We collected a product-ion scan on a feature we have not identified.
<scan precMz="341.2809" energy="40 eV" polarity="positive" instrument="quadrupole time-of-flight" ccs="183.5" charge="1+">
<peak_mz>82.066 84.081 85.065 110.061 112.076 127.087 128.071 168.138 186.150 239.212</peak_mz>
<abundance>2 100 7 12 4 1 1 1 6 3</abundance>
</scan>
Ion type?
[M+H]+
Suggest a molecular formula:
C19H36N2O3
Structure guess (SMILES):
C1CCC(COC2CCN(C(=O)NCC(CC)(CC)CC)CC2)O1
